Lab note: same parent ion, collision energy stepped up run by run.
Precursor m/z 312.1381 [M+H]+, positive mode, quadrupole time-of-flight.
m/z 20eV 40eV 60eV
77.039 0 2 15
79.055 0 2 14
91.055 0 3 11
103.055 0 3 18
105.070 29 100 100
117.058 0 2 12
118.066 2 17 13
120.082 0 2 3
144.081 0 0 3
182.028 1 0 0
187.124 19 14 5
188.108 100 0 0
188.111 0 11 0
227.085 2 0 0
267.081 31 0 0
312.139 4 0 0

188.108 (C12H14NO+) is most intense at low collision energy but is overtaken by 105.070 (C8H9+) at high collision energy.
fragments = 267.081 C12H15N2O3S+; 188.108 C12H14NO+; 187.124 C12H15N2+; 118.066 C8H8N+; 117.058 C8H7N+; 105.070 C8H9+; 103.055 C8H7+; 91.055 C7H7+
formula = C14H21N3O3S
smiles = N1(Cc2ccccc2CNS(=O)(=O)N(C)C)CCCC1=O
